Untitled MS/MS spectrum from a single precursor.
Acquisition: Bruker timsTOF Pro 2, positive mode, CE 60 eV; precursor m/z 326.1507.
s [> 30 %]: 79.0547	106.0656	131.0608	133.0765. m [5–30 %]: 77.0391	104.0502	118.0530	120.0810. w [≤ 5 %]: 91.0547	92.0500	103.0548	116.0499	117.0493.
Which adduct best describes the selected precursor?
[M+H]+
Write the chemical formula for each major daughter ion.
133.0765 C8H9N2+; 131.0608 C8H7N2+; 118.0530 C7H6N2+; 106.0656 C7H8N+; 79.0547 C6H7+
Suggest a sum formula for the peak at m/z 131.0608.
C8H7N2+
Formula:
C18H19N3O3
SMILES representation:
CC(C(=O)O)c1cccc(NC(=O)C2CCc3ncncc3C2)c1
